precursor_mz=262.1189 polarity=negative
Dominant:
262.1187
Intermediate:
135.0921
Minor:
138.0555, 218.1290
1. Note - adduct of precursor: [M-H]-
2. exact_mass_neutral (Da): 263.1270
3. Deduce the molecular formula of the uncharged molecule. C13H17N3O3
4. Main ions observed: 218.1290 C12H16N3O-; 138.0555 C7H8NO2-; 135.0921 C8H11N2-
5. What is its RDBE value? 7
6. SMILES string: n1(C)ncc(C2C(C(=O)O)CC(=O)N2C2CC2)c1C
7. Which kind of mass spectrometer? Orbitrap ID-X
8. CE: 20% (normalized)
